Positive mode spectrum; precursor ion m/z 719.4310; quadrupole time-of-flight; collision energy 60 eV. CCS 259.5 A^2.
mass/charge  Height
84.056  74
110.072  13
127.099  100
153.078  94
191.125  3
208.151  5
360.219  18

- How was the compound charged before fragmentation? [2M+H]+
- What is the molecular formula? C19H26FN5O
- Can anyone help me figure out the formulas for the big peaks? 360.219 C19H27FN5O+; 127.099 C5H11N4+; 84.056 C3H6N3+
- Predicted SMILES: CC(NC(=O)NCC1(c2cccc(F)c2)CCCCC1)c1nncn1C
